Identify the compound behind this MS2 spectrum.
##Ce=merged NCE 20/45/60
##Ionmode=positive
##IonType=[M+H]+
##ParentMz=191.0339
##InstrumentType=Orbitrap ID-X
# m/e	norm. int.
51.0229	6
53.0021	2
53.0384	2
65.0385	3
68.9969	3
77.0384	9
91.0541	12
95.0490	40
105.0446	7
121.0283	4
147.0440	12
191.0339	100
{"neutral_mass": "190.0266", "precursor_ion": "C10H7O4+", "fragments": "147.0440 C9H7O2+; 77.0384 C6H5+", "neutral_losses": "CO2 (carbon dioxide) to 147.0440", "diagnostic_ions": "77.0384 = phenyl", "formula": "C10H6O4", "rdbe": "8", "class": "Benzopyrans / 1-benzopyrans", "groups": "carboxylic acid; benzene ring", "smiles": "O=C(O)c1cc(=O)c2ccccc2o1", "name": "chromocarb"}
